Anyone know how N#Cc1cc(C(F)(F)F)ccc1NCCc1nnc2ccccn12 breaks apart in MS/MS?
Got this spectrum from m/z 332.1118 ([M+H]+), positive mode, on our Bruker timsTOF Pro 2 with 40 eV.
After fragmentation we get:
133.064 100
199.048 81
134.072 67
94.053 60
146.072 57
93.045 47
86.060 24
312.106 17
107.061 16
175.037 12
113.071 11
97.011 7
